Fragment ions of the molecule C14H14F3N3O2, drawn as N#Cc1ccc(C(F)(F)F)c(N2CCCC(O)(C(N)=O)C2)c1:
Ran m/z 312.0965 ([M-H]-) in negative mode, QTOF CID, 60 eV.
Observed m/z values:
mz:159.037 ab:100.0, mz:170.022 ab:69.6, mz:150.016 ab:69.0, mz:139.031 ab:40.2, mz:130.010 ab:39.6, mz:189.045 ab:37.4, mz:141.044 ab:8.5, mz:185.034 ab:8.3, mz:165.044 ab:7.6, mz:209.033 ab:7.2, mz:112.020 ab:6.8, mz:209.049 ab:6.0
CCS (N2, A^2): 165.2
